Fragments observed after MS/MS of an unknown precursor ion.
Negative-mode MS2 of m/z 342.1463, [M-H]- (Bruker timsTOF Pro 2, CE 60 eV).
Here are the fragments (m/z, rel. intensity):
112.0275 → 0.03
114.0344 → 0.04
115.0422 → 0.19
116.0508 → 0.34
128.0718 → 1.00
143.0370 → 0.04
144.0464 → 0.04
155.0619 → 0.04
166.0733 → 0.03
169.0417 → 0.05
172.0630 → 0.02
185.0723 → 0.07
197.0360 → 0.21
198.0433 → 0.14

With [M-H]- as the ion type, we get M = 342.1463 + 1.0073 = 343.1536.
With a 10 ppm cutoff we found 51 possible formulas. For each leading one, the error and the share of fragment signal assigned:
C18H21N3O4 +1.1 ppm, 100%
C16H26NO5P -3.7 ppm, 98%
C17H26ClNO4 -4.3 ppm, 92%
C16H18FN7O -6.1 ppm, 100%
C17H24F2NO2P +6.7 ppm, 97%
Fragment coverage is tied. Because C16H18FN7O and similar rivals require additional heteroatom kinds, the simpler C18H21N3O4 is chosen (+1.1 ppm; RDBE 10).
Proposed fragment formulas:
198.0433 C11H6N2O2-, loss of C7H14NO2
197.0360 C11H5N2O2-, loss of C7H15NO2
185.0723 C11H9N2O-, loss of C7H11NO3
169.0417 C10H5N2O-, loss of C8H15NO3
144.0464 C9H6NO-, loss of C9H14N2O3
128.0718 C6H10NO2-, loss of C12H10N2O2
116.0508 C8H6N-, loss of C10H14N2O4
Bond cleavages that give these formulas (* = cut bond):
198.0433 *C(=O)CN(*)C(=O)c1cccc(CC#N)c1
197.0360 *C(=O)CN(*)C(=O)c1cccc(CC#N)c1
185.0723 *CN(C)C(=O)c1cccc(CC#N)c1
169.0417 *CN(*)C(=O)c1cccc(CC#N)c1
Pretty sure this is CN(CC(=O)N1CCC(C(=O)O)CC1)C(=O)c1cccc(CC#N)c1 - formula checks out as C18H21N3O4.
